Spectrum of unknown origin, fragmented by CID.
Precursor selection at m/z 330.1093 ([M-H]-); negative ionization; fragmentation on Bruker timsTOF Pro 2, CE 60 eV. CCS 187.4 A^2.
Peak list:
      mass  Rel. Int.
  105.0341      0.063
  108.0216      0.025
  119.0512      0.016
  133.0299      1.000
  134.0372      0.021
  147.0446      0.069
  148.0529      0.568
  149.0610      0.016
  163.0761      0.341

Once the [M-H]- adduct is accounted for, M = 330.1093 + 1.0073 = 331.1166 Da.
Accurate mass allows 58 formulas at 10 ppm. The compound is C16H17N3O5 (-0.7 ppm, 10 rings plus double bonds).
Assigned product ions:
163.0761 C10H11O2-, loss of C6H5N3O3
148.0529 C7H6N3O-, loss of C9H10O4
147.0446 C9H7O2-, loss of C7H9N3O3
133.0299 C8H5O2-, loss of C8H11N3O3
105.0341 C7H5O-, loss of C9H11N3O4
Solution: 2-[3-(7-methoxy-3,4-dihydro-2H-1-benzopyran-3-amido)-1H-pyrazol-1-yl]acetic acid (C16H17N3O5), SMILES COc1ccc2c(c1)OCC(C(=O)Nc1ccn(CC(=O)O)n1)C2.
